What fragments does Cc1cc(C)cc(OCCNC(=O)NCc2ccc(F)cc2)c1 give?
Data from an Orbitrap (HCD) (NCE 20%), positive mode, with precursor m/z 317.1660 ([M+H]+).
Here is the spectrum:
mz = np.array([44.0495, 87.0552, 109.0449, 121.0648, 123.0804, 126.0713, 166.1227, 195.0929, 317.1657])
intensity = np.array([26, 5, 10, 2, 5, 2, 100, 90, 5])
assignment = ["C2H6N+", "C3H7N2O+", "C7H6F+", "C8H9O+", "C8H11O+", "C7H9FN+", "C10H16NO+", "C10H12FN2O+", "C18H22FN2O2+"]
